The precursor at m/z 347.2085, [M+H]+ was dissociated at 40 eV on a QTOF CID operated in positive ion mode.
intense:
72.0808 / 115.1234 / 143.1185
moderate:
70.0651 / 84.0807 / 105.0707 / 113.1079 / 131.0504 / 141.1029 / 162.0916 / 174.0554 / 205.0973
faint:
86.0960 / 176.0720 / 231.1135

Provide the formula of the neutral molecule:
C18H26N4O3
Enter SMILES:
CCN1CCCN(C(=O)NCCc2cccc(C(=O)NC)c2)CC1=O
Identity:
4-ethyl-N-{2-[3-(methylcarbamoyl)phenyl]ethyl}-3-oxo-1,4-diazepane-1-carboxamide
